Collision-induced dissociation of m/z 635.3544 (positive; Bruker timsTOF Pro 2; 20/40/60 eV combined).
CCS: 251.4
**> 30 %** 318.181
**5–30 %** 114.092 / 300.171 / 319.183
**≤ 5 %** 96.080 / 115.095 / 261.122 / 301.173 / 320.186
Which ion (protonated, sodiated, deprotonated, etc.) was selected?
[2M+H]+
Top-ranked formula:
C17H23N3O3
Unsaturation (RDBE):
8
Can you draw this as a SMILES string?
c1(NC(=O)CN2CCCC(O)C2)cccc(C(=O)NC2CC2)c1
